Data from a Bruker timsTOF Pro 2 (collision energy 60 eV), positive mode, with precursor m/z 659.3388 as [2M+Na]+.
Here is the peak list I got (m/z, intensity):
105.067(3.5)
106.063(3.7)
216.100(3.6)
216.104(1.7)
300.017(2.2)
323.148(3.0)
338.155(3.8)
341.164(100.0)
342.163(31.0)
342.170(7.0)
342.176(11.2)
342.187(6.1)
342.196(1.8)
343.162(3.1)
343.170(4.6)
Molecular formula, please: C18H23FN2O2
Interpreted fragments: 341.164 C18H23FN2NaO2+, 216.100 C11H15NNaO2+, 106.063 C5H9NNa+
Tentative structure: CC1CC1C(=O)N1CCCCC1C(=O)NCc1ccc(F)cc1
